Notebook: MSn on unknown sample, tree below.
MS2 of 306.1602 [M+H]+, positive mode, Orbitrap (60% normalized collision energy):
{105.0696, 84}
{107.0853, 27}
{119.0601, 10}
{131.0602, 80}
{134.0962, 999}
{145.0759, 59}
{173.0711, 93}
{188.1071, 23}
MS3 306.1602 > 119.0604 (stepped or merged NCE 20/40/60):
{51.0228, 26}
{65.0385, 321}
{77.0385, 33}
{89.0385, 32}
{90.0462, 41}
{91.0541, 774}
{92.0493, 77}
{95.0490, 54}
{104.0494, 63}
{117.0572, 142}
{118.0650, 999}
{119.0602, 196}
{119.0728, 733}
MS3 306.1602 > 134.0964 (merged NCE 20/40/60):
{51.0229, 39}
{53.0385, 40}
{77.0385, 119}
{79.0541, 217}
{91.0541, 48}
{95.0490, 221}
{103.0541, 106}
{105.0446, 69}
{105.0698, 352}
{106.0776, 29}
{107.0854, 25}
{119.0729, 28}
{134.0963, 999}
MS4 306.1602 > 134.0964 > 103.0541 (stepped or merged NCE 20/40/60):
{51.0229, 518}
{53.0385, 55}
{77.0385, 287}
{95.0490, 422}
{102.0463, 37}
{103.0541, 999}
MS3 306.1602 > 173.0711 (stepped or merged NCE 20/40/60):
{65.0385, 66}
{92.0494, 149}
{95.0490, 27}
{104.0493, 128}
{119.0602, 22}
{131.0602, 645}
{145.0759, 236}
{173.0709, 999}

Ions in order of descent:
C19H20N3O+ -(C12H13NO)-> C7H7N2+
C19H20N3O+ -(C10H8N2O)-> C9H12N+ -(CH5N)-> C8H7+
C19H20N3O+ -(C9H11N)-> C10H9N2O+
{"formula": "C19H19N3O", "smiles": "Cc1cccc(N2CC(c3nc4ccccc4[nH]3)CC2=O)c1C", "name": "4-(1H-benzimidazol-2-yl)-1-(2,3-dimethylphenyl)pyrrolidin-2-one"}
